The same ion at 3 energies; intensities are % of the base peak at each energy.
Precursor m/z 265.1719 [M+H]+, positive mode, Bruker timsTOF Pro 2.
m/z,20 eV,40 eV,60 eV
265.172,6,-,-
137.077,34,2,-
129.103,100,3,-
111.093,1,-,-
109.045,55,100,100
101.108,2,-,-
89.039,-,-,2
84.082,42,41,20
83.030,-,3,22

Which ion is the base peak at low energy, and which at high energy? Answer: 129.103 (C6H13N2O+) and 109.045 (C7H6F+), respectively.
Assigned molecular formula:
C15H21FN2O
Enter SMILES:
O=C1NCCCCC1NC(CC)c1ccccc1F
Best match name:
3-{[1-(2-fluorophenyl)propyl]amino}azepan-2-one
